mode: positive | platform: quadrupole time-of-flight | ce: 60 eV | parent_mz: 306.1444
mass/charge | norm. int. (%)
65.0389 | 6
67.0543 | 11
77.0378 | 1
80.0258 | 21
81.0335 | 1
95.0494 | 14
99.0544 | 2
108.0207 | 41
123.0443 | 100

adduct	[M+H]+
candidate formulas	C15H19N3O4 (-1.4 ppm), C9H20N7O3P (+2.0 ppm), C7H21ClFN7O3 (-2.4 ppm), C8H16F5N7 (-5.3 ppm), C13H18F3N3O2 (+6.6 ppm); 27 CHNOPSFCl formulas within 10 ppm
formula	C15H19N3O4
smiles	CCc1occc1C(=O)NC1COCC1Oc1cnn(C)c1
